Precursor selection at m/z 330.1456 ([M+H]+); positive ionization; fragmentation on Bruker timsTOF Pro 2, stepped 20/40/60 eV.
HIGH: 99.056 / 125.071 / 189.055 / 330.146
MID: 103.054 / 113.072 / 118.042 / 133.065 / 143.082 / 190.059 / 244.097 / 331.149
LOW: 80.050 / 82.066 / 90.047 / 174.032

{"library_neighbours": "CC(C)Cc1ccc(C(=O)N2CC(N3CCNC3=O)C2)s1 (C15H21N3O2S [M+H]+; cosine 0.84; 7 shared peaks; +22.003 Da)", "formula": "C17H19N3O4", "smiles": "c1cc(OC)c2oc(C(=O)N3CC(N4CCNC4=O)C3)c(C)c2c1", "name": "1-[1-(7-methoxy-3-methyl-1-benzofuran-2-carbonyl)azetidin-3-yl]imidazolidin-2-one"}
